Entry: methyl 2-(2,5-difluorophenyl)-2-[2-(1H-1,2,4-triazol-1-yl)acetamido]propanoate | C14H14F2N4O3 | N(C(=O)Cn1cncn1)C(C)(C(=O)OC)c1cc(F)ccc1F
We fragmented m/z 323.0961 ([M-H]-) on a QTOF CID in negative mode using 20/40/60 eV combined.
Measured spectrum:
peak 68.0262 I=21
peak 93.0152 I=30
peak 107.0368 I=100
peak 113.0210 I=29
peak 162.0365 I=61
peak 243.0691 I=37
peak 291.0700 I=14
peak 323.0959 I=34
CCS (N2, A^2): 169.8
